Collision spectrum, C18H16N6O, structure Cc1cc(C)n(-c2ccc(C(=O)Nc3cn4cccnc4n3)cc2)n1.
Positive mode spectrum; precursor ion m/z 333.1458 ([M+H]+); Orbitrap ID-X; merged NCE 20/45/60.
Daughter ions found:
big peaks (over 30%): [161.046 [C7H5N4O+]; 333.146 [C18H17N6O+]; 199.087 [C12H11N2O+]]
mid-size peaks (5 to 30%): [106.040; 81.045 [C4H5N2+]; 133.051 [C6H5N4+]; 171.092 [C11H11N2+]]
